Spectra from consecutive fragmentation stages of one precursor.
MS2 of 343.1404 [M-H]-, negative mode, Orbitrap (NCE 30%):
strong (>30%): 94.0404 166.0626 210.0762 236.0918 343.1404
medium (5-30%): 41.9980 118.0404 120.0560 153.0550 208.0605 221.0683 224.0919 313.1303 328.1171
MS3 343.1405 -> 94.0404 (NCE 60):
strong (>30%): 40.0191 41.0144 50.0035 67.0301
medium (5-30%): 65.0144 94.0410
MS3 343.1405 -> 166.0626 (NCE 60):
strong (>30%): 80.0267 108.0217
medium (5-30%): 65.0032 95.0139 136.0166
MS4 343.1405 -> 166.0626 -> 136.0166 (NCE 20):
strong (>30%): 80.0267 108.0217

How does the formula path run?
C17H19N4O4- -(C13H15NO4)-> C4H4N3-
FORMULA: C17H20N4O4
SMILES: COc1cc(C(=O)NC2CN(c3cnccn3)C2)cc(OC)c1OC
NAME: 3,4,5-trimethoxy-N-[1-(pyrazin-2-yl)azetidin-3-yl]benzamide
